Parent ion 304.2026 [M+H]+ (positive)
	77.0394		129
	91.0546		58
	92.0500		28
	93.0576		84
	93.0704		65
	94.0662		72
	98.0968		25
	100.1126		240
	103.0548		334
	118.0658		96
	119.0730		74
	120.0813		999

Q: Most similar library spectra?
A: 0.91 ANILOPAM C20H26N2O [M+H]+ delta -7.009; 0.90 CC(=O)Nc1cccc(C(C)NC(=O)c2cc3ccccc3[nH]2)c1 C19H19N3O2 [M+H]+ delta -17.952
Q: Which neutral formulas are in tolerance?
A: C10H25N9S (-0.1 ppm), C17H25N3O2 (+2.1 ppm), C12H26ClN7 (+5.0 ppm), C10H22FN9O (+7.2 ppm), C12H23F2N7 (-9.8 ppm); 10 CHNOPSFCl formulas within 10 ppm
Q: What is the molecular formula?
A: C17H25N3O2
Q: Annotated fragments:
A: 120.0813 C8H10N+, 119.0730 C8H9N+, 118.0658 C8H8N+, 103.0548 C8H7+, 100.1126 C6H14N+, 94.0662 C6H8N+, 93.0576 C6H7N+, 77.0394 C6H5+
Q: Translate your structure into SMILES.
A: c1ccc(NC(C)=O)cc1C(C)NC(=O)N1CCCCCC1
Q: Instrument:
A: Bruker timsTOF Pro 2
Q: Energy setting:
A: 60 eV
Q: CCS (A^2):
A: 169.7
